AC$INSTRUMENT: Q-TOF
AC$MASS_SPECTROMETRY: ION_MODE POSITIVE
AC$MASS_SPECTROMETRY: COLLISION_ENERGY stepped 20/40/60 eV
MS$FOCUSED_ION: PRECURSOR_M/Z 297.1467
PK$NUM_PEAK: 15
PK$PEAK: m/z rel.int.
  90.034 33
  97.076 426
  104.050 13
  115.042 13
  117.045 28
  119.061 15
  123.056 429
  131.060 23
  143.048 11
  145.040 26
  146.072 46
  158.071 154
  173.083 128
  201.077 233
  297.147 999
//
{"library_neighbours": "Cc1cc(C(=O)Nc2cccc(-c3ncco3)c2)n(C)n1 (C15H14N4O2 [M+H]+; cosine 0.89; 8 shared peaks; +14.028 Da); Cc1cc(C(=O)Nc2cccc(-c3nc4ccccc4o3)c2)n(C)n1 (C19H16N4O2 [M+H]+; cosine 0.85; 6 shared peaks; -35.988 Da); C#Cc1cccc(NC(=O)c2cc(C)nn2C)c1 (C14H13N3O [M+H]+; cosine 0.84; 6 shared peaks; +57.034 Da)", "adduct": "[M+H]+", "neutral_mass": "296.1386", "formula": "C15H16N6O", "fragments": "201.077 C10H9N4O+; 173.083 C9H9N4+; 158.071 C9H8N3+; 123.056 C6H7N2O+; 97.076 C5H9N2+", "smiles": "Cc1cc(C(=O)Nc2cccc(-c3ncn(C)n3)c2)n(C)n1"}
